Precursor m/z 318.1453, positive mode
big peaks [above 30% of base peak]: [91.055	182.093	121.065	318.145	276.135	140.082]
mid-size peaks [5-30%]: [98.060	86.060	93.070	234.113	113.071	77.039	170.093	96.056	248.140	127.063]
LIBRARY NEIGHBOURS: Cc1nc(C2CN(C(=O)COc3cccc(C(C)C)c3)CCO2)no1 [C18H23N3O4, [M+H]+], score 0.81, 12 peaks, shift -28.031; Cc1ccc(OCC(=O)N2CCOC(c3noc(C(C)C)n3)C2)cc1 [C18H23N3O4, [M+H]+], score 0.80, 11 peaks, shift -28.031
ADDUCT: [M+H]+
NEUTRAL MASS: 317.1376
FORMULA: C16H19N3O4
PRECURSOR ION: C16H20N3O4+
GROUPS: amide; benzene ring; morpholine
SMILES: Cc1ccc(OCC(=O)N2CCOC(c3noc(C)n3)C2)cc1
INSTRUMENT: Bruker timsTOF Pro 2
COLLISION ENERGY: stepped 20/40/60 eV
CCS: 174.8
